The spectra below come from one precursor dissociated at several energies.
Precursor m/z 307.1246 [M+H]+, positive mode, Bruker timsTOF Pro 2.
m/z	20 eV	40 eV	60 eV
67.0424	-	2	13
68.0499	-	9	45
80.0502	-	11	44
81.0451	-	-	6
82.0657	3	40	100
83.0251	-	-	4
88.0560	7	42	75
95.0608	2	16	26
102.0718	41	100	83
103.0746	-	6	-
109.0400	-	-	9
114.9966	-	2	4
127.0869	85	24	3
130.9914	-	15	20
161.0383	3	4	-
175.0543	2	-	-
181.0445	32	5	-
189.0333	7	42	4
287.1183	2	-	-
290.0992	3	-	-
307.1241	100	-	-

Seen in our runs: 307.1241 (C11H20FN4O3S+) tops the low-energy scan, 82.0657 (C5H8N+) tops the high-energy scan.
- Annotate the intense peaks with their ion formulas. 189.0333 C6H9N2O3S+; 181.0445 C5H10FN2O2S+; 130.9914 C3H3N2O2S+; 127.0869 C6H11N2O+; 102.0718 C5H9FN+; 95.0608 C5H7N2+; 88.0560 C4H7FN+; 82.0657 C5H8N+
- Assigned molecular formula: C11H19FN4O3S
- 2D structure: COCCn1cc(S(=O)(=O)NCC2CC(F)CN2)cn1
